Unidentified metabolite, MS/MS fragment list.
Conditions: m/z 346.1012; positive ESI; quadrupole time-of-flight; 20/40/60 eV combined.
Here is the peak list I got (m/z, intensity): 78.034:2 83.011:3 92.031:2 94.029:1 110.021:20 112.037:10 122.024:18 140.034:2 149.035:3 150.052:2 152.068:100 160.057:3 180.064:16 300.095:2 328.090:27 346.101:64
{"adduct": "[M+H]+", "neutral_mass": "345.0936", "precursor_ion": "C14H15F3N3O4+", "neutral_losses": "H2O (water) to 328.090", "formula": "C14H14F3N3O4", "rdbe": "8", "groups": "carboxylic acid, amide, lactam, pyridine, trifluoromethyl", "smiles": "O=C(O)c1ccc(C(=O)NC2CCCN(CC(F)(F)F)C2=O)nc1", "name": "6-{[2-oxo-1-(2,2,2-trifluoroethyl)piperidin-3-yl]carbamoyl}pyridine-3-carboxylic acid"}
